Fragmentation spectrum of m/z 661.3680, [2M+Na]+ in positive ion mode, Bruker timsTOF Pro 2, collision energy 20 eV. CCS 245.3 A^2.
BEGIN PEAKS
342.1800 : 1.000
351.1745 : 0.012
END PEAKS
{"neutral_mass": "319.1896", "formula": "C17H25N3O3"}
